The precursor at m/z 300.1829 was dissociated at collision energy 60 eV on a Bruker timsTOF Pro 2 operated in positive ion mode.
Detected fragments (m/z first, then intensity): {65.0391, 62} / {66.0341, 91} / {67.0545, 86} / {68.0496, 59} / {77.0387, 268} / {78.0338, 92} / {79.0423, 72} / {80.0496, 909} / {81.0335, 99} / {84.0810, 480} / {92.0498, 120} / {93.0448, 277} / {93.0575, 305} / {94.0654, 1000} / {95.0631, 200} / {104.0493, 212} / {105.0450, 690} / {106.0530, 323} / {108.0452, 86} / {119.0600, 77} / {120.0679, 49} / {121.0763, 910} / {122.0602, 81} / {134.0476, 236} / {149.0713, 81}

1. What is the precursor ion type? [M+H]+
2. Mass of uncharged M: 299.1746
3. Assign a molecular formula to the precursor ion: C16H22N5O+
4. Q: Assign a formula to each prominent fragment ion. 121.0763 C7H9N2+; 105.0450 C6H5N2+; 94.0654 C6H8N+; 84.0810 C5H10N+; 80.0496 C5H6N+
5. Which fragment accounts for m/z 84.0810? C5H10N+
6. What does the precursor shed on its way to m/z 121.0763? C9H13N3O
7. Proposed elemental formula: C16H21N5O
8. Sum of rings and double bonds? 9
9. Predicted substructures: amide, pyrrolidine, pyrazole
10. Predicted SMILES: n1(CC2CCCN2C(=O)C2CC2c2cnn(C)c2)cccn1
